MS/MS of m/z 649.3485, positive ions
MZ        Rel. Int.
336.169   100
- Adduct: [2M+Na]+
- Proposed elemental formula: C18H23N3O2
- MS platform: Bruker timsTOF Pro 2
- Energy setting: 20 eV
- CCS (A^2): 272.6
